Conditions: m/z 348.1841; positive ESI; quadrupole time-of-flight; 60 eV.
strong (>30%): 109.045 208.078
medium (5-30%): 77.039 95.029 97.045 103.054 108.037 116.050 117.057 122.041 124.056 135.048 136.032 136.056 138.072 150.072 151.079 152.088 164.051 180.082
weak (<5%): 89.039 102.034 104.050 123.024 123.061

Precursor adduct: [M+H]+
Mass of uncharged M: 347.1758
Give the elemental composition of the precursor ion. C17H23FN5O2+
Interpreted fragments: 208.078 C11H11FNO2+; 180.082 C10H11FNO+; 136.056 C8H7FN+; 135.048 C8H6FN+; 124.056 C7H7FN+; 122.041 C7H5FN+; 116.050 C8H6N+; 109.045 C7H6F+
What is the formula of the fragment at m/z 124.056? C7H7FN+
Product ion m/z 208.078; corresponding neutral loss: C6H12N4
Which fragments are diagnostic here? 109.045 = fluorobenzyl
Which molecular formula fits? C17H22FN5O2
RDBE: 9
Substructures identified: amide; aniline nitrogen; benzene ring; morpholine; aryl fluoride
Propose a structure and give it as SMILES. C1COCCN1c1ccc(C(=O)NCc2ncnn2C(C)C)cc1F
